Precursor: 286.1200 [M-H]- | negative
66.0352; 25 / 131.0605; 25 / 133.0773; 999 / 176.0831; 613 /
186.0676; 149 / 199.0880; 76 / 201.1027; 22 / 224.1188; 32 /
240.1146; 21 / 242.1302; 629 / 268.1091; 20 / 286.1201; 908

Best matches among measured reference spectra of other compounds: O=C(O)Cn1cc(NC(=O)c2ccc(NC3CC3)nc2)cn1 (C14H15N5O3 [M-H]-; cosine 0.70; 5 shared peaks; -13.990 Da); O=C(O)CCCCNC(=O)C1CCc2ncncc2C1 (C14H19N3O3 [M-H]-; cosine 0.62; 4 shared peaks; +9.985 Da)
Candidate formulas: C15H17N3O3 (+1.0 ppm), C12H21ClF3NO (+3.1 ppm), C11H21F3NO2P (+3.7 ppm); 29 CHNOPSFCl formulas within 10 ppm
MolecularFormula: C15H17N3O3
Annotated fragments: 242.1302 C14H16N3O-; 199.0880 C12H11N2O-; 186.0676 C10H8N3O-; 176.0831 C9H10N3O-; 133.0773 C8H9N2-
Loss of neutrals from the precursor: CO2 (carbon dioxide) to 242.1302
How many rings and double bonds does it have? 9
Which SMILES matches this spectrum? Cc1nc(C2CC2)ncc1C(=O)NC1CC2(C(=O)O)CC12
Instrument: Bruker timsTOF Pro 2
Which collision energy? 20/40/60 eV combined
Collision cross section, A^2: 172.2
